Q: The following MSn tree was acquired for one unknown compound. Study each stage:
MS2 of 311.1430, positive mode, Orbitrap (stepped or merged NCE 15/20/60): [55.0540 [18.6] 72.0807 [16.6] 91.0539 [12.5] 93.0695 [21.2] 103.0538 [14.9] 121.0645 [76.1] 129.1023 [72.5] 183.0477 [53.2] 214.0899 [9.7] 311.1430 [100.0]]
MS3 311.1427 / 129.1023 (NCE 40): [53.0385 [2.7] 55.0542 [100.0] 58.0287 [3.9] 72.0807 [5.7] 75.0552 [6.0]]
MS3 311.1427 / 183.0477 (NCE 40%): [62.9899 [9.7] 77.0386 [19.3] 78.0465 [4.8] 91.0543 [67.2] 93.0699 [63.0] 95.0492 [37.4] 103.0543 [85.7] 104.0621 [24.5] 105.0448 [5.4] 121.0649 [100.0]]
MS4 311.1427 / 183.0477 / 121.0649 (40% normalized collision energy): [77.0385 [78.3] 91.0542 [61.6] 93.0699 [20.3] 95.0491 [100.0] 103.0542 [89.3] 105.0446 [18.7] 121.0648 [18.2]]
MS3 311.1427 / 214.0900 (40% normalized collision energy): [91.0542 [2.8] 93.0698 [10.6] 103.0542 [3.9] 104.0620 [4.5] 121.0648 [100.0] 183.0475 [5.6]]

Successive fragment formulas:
C15H23N2O3S+, minus C9H10O2S gives C6H13N2O+
C15H23N2O3S+, minus C6H12N2O gives C9H11O2S+, minus CH2OS gives C8H9O+
C15H23N2O3S+, minus C5H7NO gives C10H16NO2S+
{"adduct": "[M+H]+", "formula": "C15H22N2O3S", "smiles": "CC(c1ccc(S(C)(=O)=O)cc1)N(C)C(=O)NC1CCC1"}
